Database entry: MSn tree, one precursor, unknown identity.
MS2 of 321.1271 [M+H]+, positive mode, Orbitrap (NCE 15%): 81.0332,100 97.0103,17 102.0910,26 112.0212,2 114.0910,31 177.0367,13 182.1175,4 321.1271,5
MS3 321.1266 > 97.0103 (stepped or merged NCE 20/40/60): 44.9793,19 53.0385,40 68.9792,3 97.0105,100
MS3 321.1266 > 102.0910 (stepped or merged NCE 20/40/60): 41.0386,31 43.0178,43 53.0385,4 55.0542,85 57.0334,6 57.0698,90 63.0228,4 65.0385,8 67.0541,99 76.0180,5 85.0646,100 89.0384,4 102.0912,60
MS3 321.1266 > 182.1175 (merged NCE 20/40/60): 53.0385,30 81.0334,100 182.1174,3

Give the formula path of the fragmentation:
C16H21N2O3S+ -(C11H16N2O3)-> C5H5S+
C16H21N2O3S+ -(C11H9NO2S)-> C5H12NO+
C16H21N2O3S+ -(C6H5NOS)-> C10H16NO2+
1. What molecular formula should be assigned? C16H20N2O3S
2. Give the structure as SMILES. O=C(NCc1cccs1)N(Cc1ccco1)C1CCOCC1
